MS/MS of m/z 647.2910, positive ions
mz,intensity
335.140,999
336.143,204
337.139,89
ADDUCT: [2M+Na]+
FORMULA: C15H24N2O3S
FRAGMENTS: 335.140 C15H24N2NaO3S+
INSTRUMENT: Bruker timsTOF Pro 2
COLLISION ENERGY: stepped 20/40/60 eV
CCS: 240.2
